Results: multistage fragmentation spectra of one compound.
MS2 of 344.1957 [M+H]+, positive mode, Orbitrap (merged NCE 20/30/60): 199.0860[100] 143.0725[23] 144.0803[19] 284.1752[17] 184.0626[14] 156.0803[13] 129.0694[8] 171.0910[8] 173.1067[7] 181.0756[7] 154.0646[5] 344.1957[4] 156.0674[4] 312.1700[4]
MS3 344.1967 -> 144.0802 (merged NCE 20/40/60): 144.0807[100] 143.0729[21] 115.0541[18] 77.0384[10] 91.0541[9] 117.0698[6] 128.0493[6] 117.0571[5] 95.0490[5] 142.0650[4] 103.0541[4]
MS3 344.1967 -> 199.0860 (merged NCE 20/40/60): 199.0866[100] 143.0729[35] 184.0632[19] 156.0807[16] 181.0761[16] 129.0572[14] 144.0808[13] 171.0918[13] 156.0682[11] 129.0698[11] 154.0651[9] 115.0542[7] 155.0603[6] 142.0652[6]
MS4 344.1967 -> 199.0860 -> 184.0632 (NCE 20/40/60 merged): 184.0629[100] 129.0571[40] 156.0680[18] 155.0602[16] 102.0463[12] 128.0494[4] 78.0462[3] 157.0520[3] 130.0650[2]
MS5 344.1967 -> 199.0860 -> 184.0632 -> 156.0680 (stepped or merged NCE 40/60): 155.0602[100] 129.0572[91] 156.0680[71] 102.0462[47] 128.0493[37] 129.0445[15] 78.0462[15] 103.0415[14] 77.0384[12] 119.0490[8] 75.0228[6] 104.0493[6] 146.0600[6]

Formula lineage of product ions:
C19H26N3O3+ -(C9H16N2O3)-> C10H10N+
C19H26N3O3+ -(C7H15NO2)-> C12H11N2O+ -(CH3)-> C11H8N2O+ -(CO)-> C10H8N2+
What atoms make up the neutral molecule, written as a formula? C19H25N3O3
Superclass/class: Organic acids and derivatives > Carboxylic acids and derivatives
Putative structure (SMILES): C(C(C)C)C(NC(=O)N1CCc2c([nH]c3ccccc23)C1)C(=O)OC
